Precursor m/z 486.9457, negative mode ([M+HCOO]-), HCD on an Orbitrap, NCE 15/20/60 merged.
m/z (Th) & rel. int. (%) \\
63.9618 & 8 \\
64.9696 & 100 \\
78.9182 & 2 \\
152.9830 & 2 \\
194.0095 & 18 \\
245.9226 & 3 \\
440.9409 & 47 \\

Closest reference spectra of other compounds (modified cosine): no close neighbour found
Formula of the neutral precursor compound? C16H15BrN2O2S3
Precursor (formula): C17H16BrN2O4S3-
Proposed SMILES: s1c(-c2csc(C)n2)cc(S(=O)(=O)NCc2ccc(Br)cc2)c1C
